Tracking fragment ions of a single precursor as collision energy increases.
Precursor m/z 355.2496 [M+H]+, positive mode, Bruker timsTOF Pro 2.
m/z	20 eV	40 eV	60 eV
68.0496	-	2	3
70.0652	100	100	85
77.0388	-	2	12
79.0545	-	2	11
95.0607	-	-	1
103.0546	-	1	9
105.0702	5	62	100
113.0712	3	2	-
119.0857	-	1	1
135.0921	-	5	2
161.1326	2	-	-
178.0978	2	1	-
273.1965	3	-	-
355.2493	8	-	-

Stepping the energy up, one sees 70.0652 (C4H8N+) lose its lead to 105.0702 (C8H9+).
{"fragments": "105.0702 C8H9+, 79.0545 C6H7+, 77.0388 C6H5+, 70.0652 C4H8N+", "formula": "C21H30N4O", "smiles": "Cc1ccccc1C(CC(C)C)NC(=O)N1CCCC1c1cnn(C)c1"}
